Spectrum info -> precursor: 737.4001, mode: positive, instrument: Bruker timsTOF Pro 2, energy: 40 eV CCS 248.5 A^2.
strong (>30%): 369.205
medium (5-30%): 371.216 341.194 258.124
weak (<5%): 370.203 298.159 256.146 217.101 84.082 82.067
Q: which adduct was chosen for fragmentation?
[2M+H]+
What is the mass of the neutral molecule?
368.1961
MolecularFormula:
C19H24N6O2
Main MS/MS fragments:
84.082 C5H10N+
Which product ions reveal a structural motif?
84.082 = tetrahydropyridinium (piperidine type)
Tentative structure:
Cc1c(C(=O)Nc2ccc3c(c2)CCCC(=O)N3)nnn1C1CCNCC1
